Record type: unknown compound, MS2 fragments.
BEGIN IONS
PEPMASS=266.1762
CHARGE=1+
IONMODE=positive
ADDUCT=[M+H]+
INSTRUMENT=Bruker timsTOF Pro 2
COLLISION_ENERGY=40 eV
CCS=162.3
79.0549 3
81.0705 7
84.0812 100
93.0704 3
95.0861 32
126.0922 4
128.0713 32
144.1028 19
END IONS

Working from [M+H]+: M = 266.1762 - 1.0073 = 265.1689 Da.
10 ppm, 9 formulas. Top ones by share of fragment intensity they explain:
C8H23N7OS +1.7 ppm, 97%
C15H23NO3 +4.3 ppm, 100%
C13H20FN5 -5.1 ppm, 74%
C9H24N5O2P +8.2 ppm, 97%
C10H21F2N5O -9.4 ppm, 97%
The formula C15H23NO3 best accounts for the observed fragments, at +4.3 ppm and RDBE 5.
Fragment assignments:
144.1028 C7H14NO2+, loss of C8H10O
128.0713 C6H10NO2+, loss of C9H14O
126.0922 C7H12NO+, loss of C8H12O2
95.0861 C7H11+, loss of C8H13NO3
84.0812 C5H10N+, loss of C10H14O3; tetrahydropyridinium (piperidine type)
81.0705 C6H9+, loss of C9H15NO3
79.0549 C6H7+, loss of C9H17NO3
Fragment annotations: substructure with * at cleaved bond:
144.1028 *N1CCCCC1CC(=O)O
95.0861 *CC1=CCCCC1
84.0812 *C1CCCCN1*
81.0705 *C1=CCCCC1
Compound: O=C(O)CC1CCCCN1C(=O)CC1=CCCCC1; Formula: C15H23NO3
Similar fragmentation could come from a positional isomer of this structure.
